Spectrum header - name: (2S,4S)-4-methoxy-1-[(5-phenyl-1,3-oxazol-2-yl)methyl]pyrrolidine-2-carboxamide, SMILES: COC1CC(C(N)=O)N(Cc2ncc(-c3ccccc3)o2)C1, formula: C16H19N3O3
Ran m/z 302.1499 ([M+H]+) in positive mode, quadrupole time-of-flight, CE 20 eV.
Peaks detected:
small peaks (up to 5%): 100.0767 157.0981
mid-size peaks (5 to 30%): 103.0551 225.1028 302.1511
big peaks (over 30%): 158.0607 257.1290
Ion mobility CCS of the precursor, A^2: 171.9
